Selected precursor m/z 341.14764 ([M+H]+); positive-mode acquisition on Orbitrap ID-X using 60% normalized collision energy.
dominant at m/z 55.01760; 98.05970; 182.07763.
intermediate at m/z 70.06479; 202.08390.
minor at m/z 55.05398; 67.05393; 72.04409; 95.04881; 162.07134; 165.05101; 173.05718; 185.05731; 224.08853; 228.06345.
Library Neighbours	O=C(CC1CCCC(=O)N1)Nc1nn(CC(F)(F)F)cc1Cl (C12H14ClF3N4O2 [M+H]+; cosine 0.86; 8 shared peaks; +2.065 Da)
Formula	C17H19F3N2O2
Fragments	182.07763 C10H10F2N+, 98.05970 C5H8NO+, 55.01760 C3H3O+
Smiles	O=C1CCCC(CC(=O)N2CCc3cccc(C(F)(F)F)c3C2)N1
